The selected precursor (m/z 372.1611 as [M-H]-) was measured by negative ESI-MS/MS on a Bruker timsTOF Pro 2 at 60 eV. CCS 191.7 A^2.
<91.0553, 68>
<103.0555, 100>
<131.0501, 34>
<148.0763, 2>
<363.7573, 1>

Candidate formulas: C14H32NO6PS (-1.1 ppm), C21H24FNO4 (-1.5 ppm), C24H23NO3 (+1.6 ppm), C11H26Cl2FN9 (+3.1 ppm), C14H33ClN3O2PS (-9.6 ppm); 71 CHNOPSFCl formulas within 10 ppm
Molecular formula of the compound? C24H23NO3
Write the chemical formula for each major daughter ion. 131.0501 C9H7O-, 103.0555 C8H7-, 91.0553 C7H7-
Inferred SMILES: O=C(CCc1ccccc1C(=O)O)NC(Cc1ccccc1)c1ccccc1
